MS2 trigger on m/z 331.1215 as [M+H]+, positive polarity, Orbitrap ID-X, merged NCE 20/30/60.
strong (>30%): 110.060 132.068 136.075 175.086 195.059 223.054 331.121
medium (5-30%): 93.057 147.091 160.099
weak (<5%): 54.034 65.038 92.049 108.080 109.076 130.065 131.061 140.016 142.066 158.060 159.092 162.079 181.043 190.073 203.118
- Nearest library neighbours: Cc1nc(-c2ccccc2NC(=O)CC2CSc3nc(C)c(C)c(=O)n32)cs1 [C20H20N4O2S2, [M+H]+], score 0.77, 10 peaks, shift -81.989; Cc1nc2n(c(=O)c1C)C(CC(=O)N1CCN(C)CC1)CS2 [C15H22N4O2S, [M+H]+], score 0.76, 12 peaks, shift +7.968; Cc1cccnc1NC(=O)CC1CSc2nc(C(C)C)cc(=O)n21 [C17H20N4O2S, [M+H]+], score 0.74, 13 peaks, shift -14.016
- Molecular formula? C16H18N4O2S
- Which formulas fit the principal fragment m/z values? 223.054 C10H11N2O2S+, 175.086 C10H11N2O+, 132.068 C8H8N2+
- IHD? 10
- SMILES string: Cc1nc2n(c(=O)c1C)C(CC(=O)NCc1ccccn1)CS2
